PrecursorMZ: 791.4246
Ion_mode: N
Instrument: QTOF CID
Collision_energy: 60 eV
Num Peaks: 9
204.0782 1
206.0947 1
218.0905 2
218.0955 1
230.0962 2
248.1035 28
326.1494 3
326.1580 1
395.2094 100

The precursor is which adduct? [2M-H]-. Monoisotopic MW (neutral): 396.2161. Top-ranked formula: C22H28N4O3. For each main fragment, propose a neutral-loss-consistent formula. 395.2094 C22H27N4O3-, 326.1494 C18H20N3O3-, 248.1035 C12H14N3O3-. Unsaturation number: 11. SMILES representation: Cc1nc(N2CCOCC2)[nH]c(=O)c1CCC(=O)N1Cc2ccccc2CC1C.
